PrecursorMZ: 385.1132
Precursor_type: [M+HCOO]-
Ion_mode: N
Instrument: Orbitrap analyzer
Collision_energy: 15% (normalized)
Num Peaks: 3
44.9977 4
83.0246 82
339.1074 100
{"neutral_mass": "340.1147", "formula": "C15H15F3N4O2", "neutral_losses": "CH2O2 (formic acid from the adduct) to 339.1074", "smiles": "Cc1nc(C2(NC(=O)c3ccc(C(F)(F)F)nc3)CCCC2)no1"}
